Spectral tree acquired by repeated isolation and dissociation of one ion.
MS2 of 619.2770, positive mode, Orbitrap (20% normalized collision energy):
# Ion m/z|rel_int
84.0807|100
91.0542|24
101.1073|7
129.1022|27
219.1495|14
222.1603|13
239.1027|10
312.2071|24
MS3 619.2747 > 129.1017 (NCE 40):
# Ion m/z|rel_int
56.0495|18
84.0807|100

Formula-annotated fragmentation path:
C33H39N4O8+ -(C27H26N2O7)-> C6H13N2O+
Precursor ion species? [M+H]+
From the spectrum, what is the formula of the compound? C33H38N4O8
Assigned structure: O=C(NC(CCCCNC(=O)CCC(NC(=O)OCc1ccccc1)C(=O)O)C(=O)Nc1ccccc1)OCc1ccccc1
